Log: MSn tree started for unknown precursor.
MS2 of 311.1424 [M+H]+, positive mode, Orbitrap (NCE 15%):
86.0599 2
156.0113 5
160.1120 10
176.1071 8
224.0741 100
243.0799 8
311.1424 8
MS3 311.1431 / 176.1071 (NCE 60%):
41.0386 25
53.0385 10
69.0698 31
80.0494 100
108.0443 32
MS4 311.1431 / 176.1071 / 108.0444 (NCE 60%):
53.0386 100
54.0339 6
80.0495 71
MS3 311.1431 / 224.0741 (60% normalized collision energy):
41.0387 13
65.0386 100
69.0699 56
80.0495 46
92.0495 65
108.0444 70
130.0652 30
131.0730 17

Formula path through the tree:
C15H23N2O3S+, minus C4H9NO gives C11H14NO2S+
{"formula": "C15H22N2O3S", "smiles": "O=S(=O)(c1ccc(NC2CCCC2)cc1)N1CCOCC1"}
